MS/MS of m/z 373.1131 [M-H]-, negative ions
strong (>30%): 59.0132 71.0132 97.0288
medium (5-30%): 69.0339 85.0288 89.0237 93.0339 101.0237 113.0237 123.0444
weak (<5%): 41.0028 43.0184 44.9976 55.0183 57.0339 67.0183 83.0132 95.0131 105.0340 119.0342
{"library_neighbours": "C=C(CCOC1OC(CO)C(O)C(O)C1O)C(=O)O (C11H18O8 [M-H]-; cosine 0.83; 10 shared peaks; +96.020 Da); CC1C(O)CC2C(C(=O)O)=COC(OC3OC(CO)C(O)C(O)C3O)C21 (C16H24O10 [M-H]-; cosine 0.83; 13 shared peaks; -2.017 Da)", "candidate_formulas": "C14H24F2O7S (-1.9 ppm), C12H21ClF6N2O2 (+2.1 ppm), C16H22O10 (-2.5 ppm), C12H24ClFN4O4S (+3.5 ppm); 62 CHNOPSFCl formulas within 5 ppm", "formula": "C16H22O10", "precursor_ion": "C16H21O10-", "rdbe": "6", "class": "Organooxygen compounds", "smiles": "C=CC1C(OC2OC(CO)C(O)C(O)C2O)OC=C2C(=O)OC(O)CC21", "name": "Secologanic acid", "main_genus": "Sinoadina", "instrument": "Orbitrap ID-X", "collision_energy": "60% (normalized)"}
